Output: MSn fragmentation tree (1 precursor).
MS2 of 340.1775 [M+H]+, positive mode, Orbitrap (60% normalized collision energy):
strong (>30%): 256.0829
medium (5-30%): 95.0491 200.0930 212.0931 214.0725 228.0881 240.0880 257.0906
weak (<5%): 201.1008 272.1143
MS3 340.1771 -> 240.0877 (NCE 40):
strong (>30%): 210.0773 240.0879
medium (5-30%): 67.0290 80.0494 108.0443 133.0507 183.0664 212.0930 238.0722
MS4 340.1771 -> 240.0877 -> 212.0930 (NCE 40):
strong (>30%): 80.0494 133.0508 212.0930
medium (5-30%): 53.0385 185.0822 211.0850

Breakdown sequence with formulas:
C18H22N5O2+ -(C6H12O)-> C12H10N5O+ -(CO)-> C11H10N5+
Question: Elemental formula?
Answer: C18H21N5O2
Question: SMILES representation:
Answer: c1nc(Nc2ccc(OC)c(OC3CCCC3)c2)c2ncn(C)c2n1
